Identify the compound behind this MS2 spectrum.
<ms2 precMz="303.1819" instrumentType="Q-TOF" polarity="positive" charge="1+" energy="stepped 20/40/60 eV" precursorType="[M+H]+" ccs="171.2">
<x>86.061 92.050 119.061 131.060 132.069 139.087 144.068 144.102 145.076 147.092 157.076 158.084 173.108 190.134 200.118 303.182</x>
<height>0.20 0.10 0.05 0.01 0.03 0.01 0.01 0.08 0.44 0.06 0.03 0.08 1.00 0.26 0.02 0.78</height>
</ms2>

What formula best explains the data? C16H22N4O2. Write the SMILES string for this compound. CCn1c(C(C)NC(=O)C2COCCN2)nc2ccccc21. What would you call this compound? N-[1-(1-ethyl-1H-1,3-benzodiazol-2-yl)ethyl]morpholine-3-carboxamide.
